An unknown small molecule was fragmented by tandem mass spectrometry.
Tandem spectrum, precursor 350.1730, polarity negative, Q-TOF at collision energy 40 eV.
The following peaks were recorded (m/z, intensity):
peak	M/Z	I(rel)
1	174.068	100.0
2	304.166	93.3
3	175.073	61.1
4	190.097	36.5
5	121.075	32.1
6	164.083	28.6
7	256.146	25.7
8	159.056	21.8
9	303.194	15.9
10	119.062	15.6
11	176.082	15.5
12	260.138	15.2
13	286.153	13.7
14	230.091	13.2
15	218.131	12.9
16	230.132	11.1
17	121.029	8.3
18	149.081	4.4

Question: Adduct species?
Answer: [M+HCOO]-
Question: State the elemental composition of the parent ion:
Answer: C17H24N3O5-
Question: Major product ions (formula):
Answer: 304.166 C16H22N3O3-, 256.146 C15H18N3O-, 190.097 C10H12N3O-, 174.068 C9H8N3O-, 164.083 C8H10N3O-, 159.056 C9H7N2O-, 121.075 C7H9N2-, 119.062 C7H7N2-
Question: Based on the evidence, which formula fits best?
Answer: C16H23N3O3
Question: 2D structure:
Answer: O=C(NC1CC(O)C12CCOCC2)c1cnn(CC2CC2)c1
Question: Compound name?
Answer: 1-(cyclopropylmethyl)-N-[(1R,3R)-3-hydroxy-7-oxaspiro[3.5]nonan-1-yl]-1H-pyrazole-4-carboxamide
